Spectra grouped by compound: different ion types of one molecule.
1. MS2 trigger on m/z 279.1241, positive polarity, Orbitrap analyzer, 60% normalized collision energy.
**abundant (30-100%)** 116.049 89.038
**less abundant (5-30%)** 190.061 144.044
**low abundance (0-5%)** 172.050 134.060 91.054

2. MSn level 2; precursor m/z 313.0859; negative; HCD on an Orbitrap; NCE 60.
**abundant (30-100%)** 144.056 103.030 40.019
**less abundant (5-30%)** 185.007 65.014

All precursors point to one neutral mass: 278.1168 from 279.1241 as [M+H]+; 278.1165 from 313.0859 as [M+Cl]-.
1. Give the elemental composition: C16H14N4O
2. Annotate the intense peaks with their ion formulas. from the [M+H]+ precursor, 116.049 C8H6N+, 89.038 C7H5+
3. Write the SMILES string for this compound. c1ccccc1CNC(=O)c1cc(-c2ccncc2)n[nH]1
